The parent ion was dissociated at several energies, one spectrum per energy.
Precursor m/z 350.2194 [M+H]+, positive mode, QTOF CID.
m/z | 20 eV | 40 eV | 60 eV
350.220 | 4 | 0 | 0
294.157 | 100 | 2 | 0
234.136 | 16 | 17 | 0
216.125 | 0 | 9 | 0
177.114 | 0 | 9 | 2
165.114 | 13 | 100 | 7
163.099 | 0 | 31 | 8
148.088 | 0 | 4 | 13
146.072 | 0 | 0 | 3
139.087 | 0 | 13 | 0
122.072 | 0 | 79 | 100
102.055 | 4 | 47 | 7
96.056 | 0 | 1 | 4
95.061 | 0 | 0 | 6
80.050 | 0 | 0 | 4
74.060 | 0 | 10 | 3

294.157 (C13H20N5O3+) is most intense at low collision energy but is overtaken by 122.072 (C6H8N3+) at high collision energy.
Which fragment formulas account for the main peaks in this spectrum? 294.157 C13H20N5O3+, 234.136 C11H16N5O+, 165.114 C8H13N4+, 163.099 C8H11N4+, 148.088 C8H10N3+, 139.087 C7H11N2O+, 122.072 C6H8N3+, 102.055 C4H8NO2+. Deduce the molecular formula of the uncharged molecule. C17H27N5O3. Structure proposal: COC(=O)CN(CC(=O)N1CCN(c2ncccn2)CC1)C(C)(C)C.
